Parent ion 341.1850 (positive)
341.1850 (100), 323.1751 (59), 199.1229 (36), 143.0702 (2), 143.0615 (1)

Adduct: [M+H]+
Formula: C20H24N2O3
Precursor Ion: C20H25N2O3+
Smiles: c1c(CCc2ccncc2)cccc1NC(=O)CC(C)(C)CC(=O)O
Instrument: Orbitrap ID-X
Collision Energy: NCE 20%
